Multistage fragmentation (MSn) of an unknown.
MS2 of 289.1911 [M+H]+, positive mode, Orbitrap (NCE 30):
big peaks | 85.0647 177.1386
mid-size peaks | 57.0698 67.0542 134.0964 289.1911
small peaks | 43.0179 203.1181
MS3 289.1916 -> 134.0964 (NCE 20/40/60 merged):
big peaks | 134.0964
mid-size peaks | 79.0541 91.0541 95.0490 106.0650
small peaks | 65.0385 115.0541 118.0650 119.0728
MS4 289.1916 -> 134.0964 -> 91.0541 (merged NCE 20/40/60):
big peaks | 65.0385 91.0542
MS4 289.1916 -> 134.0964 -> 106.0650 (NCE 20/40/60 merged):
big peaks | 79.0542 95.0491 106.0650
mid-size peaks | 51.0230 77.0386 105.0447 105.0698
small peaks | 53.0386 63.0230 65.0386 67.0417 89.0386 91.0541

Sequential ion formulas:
C17H25N2O2+ -(C8H13NO2)-> C9H12N+ -(C2H5N)-> C7H7+
C17H25N2O2+ -(C8H13NO2)-> C9H12N+ -(C2H4)-> C7H8N+
1. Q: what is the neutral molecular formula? C17H24N2O2
2. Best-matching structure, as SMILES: C1CCOC(C(=O)N2CCC(Cc3cccnc3)CC2)C1
